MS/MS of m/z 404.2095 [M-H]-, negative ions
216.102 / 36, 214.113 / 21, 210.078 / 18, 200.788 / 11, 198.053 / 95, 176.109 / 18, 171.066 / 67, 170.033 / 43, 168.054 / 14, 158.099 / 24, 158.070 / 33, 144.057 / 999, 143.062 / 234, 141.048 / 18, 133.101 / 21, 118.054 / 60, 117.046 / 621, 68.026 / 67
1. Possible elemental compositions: C23H27N5O2 (+0.7 ppm), C17H33Cl2N7 (-1.7 ppm), C15H34ClF2N5OS (+6.7 ppm), C12H33ClFN9OS (-8.3 ppm); 65 CHNOPSFCl formulas within 10 ppm
2. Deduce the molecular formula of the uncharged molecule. C23H27N5O2
3. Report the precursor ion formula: C23H26N5O2-
4. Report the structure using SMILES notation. CC(NC(=O)CNC(=O)c1ccc(C(C)(C)C)cc1)c1ccc(-n2cncn2)cc1
5. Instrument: Bruker timsTOF Pro 2
6. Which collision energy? 60 eV
7. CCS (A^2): 208.0
